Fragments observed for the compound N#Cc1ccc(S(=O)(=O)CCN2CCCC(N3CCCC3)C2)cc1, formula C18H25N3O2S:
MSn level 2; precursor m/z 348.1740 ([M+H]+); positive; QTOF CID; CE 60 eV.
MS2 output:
68.0496/128 "C4H6N+" | 69.0570/57 "C4H7N+" | 80.0495/35 "C5H6N+" | 81.0703/35 "C6H9+" | 82.0654/465 "C5H8N+" | 83.0730/999 "C5H9N+" | 94.0647/27 "C6H8N+" | 96.0810/710 "C6H10N+" | 98.0961/31 "C6H12N+" | 102.0345/199 "C7H4N+" | 108.0808/30 "C7H10N+" | 110.0969/680 "C7H12N+" | 130.0403/32 | 150.0020/22 "C7H4NOS+" | 165.9963/53 "C7H4NO2S+" | 223.0561/47
